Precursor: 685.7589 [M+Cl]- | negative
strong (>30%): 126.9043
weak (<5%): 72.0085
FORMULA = C15H12I3NO4
CLASS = Carboxylic acids and derivatives / Amino acids, peptides, and analogues
NP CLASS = Amino acids and Peptides > Small peptides > Aminoacids
GROUPS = carboxylic acid, phenol, primary amine, benzene ring
SMILES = c1c(CC(N)C(=O)O)cc(I)c(Oc2ccc(O)c(I)c2)c1I
NAME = liothyronine
MAIN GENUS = Homo
INSTRUMENT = Orbitrap ID-X
COLLISION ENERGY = NCE 60
